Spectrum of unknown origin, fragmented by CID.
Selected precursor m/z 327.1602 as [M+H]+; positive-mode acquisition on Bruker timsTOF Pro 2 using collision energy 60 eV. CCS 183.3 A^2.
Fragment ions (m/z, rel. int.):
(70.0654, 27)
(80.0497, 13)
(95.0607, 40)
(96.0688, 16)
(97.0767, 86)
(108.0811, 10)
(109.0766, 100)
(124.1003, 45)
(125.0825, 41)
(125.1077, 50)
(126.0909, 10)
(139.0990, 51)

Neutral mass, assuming [M+H]+: 327.1602 - 1.0073 = 326.1529 Da.
Only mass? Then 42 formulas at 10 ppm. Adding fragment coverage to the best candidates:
C13H19F5N4 -0.2 ppm, 87%
C11H16F2N10 +0.5 ppm, 87%
C21H18N4 -0.7 ppm, 87%
C13H22N6O2S +1.3 ppm, 87%
Fragments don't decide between C13H22N6O2S and C21H18N4 here. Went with C13H22N6O2S (+1.3 ppm, RDBE 6).
My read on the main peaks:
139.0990 C6H11N4+, loss of C7H12N2O2S
125.1077 C7H13N2+, loss of C6H10N4O2S
124.1003 C7H12N2+, loss of C6H11N4O2S
109.0766 C6H9N2+, loss of C7H14N4O2S
97.0767 C5H9N2+, loss of C8H14N4O2S
Interpreted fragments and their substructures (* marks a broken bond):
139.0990 *Nc1nc(C(C)C)nn1C
125.1077 *c1c(C)nn(CC)c1C
124.1003 *c1c(C)nn(CC)c1C
97.0767 *c1c(C)nn(*)c1C
Final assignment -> 1-ethyl-3,5-dimethyl-N-[1-methyl-3-(propan-2-yl)-1H-1,2,4-triazol-5-yl]-1H-pyrazole-4-sulfonamide, C13H22N6O2S, Cc1c(S(=O)(=O)Nc2nc(C(C)C)nn2C)c(C)nn1CC
